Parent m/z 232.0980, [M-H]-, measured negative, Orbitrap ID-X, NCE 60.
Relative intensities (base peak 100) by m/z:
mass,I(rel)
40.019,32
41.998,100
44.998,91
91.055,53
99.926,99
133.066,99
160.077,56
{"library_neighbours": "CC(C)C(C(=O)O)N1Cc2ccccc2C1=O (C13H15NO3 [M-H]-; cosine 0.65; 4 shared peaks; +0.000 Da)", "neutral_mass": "233.1052", "formula": "C13H15NO3", "fragments": "160.077 C10H10NO-; 91.055 C7H7-; 44.998 CHO2-; 41.998 CNO-; 40.019 C2H2N-", "diagnostic_ions": "41.998 = cyanate", "groups": "carboxylic acid, amide, benzene ring", "smiles": "Cc1cccc(C(=O)NC2(C(=O)O)CCC2)c1"}
